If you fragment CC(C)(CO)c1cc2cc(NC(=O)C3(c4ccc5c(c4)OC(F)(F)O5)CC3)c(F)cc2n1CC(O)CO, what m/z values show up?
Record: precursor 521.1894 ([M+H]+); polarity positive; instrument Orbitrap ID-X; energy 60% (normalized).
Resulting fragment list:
LARGE: 103.0541 [C8H7+]; 131.0490 [C9H7O+]; 197.0406 [C10H7F2O2+]; 223.0875 [C11H12FN2O2+]
MEDIUM: 149.0508; 163.0664; 229.0769 [C13H10FN2O+]
SMALL: 175.0665 [C10H8FN2+]
